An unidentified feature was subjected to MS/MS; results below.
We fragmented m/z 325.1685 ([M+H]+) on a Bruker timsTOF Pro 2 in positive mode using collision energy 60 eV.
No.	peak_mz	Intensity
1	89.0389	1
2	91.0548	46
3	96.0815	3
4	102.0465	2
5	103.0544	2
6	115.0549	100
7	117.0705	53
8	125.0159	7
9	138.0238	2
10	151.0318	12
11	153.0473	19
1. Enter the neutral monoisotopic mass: 324.1605
2. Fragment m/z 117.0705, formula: C9H9+
3. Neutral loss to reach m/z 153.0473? C8H16N2O2
4. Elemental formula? C17H25ClN2O2
5. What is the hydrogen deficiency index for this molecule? 6
6. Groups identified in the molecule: amide, alcohol, tertiary amine, benzene ring, piperidine, aryl chloride
7. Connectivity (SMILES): CCc1cccc(Cl)c1CN1CCCC(O)(CC(=O)NC)C1
8. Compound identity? 2-{1-[(2-chloro-6-ethylphenyl)methyl]-3-hydroxypiperidin-3-yl}-N-methylacetamide
